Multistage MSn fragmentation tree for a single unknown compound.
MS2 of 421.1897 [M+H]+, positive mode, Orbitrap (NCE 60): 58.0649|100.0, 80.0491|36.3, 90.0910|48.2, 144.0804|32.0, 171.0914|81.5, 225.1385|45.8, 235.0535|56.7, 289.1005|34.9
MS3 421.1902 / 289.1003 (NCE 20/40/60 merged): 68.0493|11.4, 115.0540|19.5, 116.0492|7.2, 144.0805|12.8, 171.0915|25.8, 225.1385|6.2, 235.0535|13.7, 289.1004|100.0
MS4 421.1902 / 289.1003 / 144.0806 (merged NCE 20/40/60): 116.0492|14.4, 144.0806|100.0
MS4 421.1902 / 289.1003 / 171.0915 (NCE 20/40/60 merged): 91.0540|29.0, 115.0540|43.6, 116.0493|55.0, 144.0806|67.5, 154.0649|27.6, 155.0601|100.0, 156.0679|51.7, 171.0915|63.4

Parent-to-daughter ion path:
C20H29N4O4S+, minus C5H12N2O2 gives C15H17N2O2S+, minus C5H7NO2S gives C10H10N+
C20H29N4O4S+, minus C5H12N2O2 gives C15H17N2O2S+, minus C4H6O2S gives C11H11N2+
Q: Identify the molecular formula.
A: C20H28N4O4S
Q: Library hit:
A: 1-(3-METHOXYPROPYL)-3-[1-(4-METHYL-1,1-DIOXIDO-5-PHENYL-3-ISOTHIAZOLYL)-4-PIPERIDINYL]UREA
Q: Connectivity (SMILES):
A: COCCCNC(=O)NC1CCN(C2=NS(=O)(=O)C(c3ccccc3)=C2C)CC1
